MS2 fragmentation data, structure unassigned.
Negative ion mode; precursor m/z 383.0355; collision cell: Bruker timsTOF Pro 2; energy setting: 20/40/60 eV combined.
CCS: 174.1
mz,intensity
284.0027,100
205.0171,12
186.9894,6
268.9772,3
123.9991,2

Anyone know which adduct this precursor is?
[M+HCOO]-
Molecular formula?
C12H13F3N2O2S2
Identified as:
N-(2-cyanoethyl)-4-(methylsulfanyl)-N-(2,2,2-trifluoroethyl)benzene-1-sulfonamide
Annotated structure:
CSc1ccc(S(=O)(=O)N(CCC#N)CC(F)(F)F)cc1
